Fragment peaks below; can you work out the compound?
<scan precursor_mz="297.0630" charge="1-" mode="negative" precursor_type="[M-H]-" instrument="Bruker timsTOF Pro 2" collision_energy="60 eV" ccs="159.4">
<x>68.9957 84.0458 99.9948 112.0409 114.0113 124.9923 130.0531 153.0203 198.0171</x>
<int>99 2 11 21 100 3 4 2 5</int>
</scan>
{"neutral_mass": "298.0696", "formula": "C11H14ClF3N2O2", "rdbe": "4", "groups": "amide, alcohol, trifluoromethyl, aryl chloride", "smiles": "CCC(NC(=O)c1cc(Cl)cn1C)C(O)C(F)(F)F"}
